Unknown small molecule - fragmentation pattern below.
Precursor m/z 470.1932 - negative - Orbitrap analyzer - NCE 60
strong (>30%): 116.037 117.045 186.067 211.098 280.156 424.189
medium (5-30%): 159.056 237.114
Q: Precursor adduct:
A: [M+HCOO]-
Q: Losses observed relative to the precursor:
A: CH2O2 (formic acid from the adduct) to 424.189
Q: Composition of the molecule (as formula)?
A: C24H23N7O
Q: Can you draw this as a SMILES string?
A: O=C(c1ccc2nc[nH]c2c1)N1CCN(c2nc(-c3ccccn3)nc3c2CCC3)CC1
